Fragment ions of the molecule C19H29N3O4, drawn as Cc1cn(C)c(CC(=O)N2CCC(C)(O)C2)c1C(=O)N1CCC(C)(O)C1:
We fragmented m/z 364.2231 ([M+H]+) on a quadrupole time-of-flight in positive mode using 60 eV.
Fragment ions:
107.0733 3
108.0811 7
136.0762 100
152.0708 9
162.0552 7
164.0711 3
CCS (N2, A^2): 191.9
